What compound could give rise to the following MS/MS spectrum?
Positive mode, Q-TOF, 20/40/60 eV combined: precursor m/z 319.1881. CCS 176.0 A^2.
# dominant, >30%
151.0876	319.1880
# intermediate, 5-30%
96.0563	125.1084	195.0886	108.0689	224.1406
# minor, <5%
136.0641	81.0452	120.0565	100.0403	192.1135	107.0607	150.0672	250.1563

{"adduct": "[M+H]+", "formula": "C15H22N6O2", "smiles": "COC1CC(c2ncn[nH]2)N(C(=O)c2cc(C(C)C)nn2C)C1"}
